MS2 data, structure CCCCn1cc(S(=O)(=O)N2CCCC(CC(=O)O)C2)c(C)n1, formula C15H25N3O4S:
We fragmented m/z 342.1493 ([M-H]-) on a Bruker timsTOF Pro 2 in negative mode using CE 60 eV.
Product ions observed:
63.9634; 10 = O2S-
64.9703; 7 = HO2S-
77.9661; 13 = NO2S-
80.0387; 10 = C4H4N2-
81.0467; 9 = C4H5N2-
96.0816; 3 = C6H10N-
102.9745; 10 = C2HNO2S-
117.9842; 10
137.1088; 100 = C8H13N2-
144.0000; 6 = C4H4N2O2S-
201.0709; 5 = C8H13N2O2S-
216.0806; 8 = C8H14N3O2S-
CCS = 177.8
